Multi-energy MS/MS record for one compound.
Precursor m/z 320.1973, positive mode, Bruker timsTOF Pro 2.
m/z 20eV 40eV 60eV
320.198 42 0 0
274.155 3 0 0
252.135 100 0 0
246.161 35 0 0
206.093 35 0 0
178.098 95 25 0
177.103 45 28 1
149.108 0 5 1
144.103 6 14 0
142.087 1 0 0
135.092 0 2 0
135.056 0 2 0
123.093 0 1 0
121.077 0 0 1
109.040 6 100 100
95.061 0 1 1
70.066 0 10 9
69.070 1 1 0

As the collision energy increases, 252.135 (C12H18N3O3+) gives way to 109.040 (C5H5N2O+) as the dominant ion.
- Precursor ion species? [M+H]+
- For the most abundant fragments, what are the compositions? 252.135 C12H18N3O3+; 246.161 C14H20N3O+; 206.093 C10H12N3O2+; 178.098 C9H12N3O+; 177.103 C10H13N2O+; 144.103 C7H14NO2+; 109.040 C5H5N2O+
- Write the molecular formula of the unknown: C17H25N3O3
- Elucidated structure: n1c(C(=O)N2CCCC2C(=O)OCC)cc(C)n1C(C)C1CC1
- Best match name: ethyl (2R)-1-[1-(1-cyclopropylethyl)-5-methyl-1H-pyrazole-3-carbonyl]pyrrolidine-2-carboxylate
